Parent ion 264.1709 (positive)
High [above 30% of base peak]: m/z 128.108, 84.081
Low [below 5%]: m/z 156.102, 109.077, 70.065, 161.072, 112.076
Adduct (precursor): [M+H]+. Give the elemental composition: C14H21N3O2. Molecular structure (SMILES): Cc1cccc(NC(=O)C2CCCN2CCCO)n1. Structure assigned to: (2S)-1-(3-hydroxypropyl)-N-(6-methylpyridin-2-yl)pyrrolidine-2-carboxamide. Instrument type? Bruker timsTOF Pro 2. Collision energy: 40 eV. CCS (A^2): 161.0.
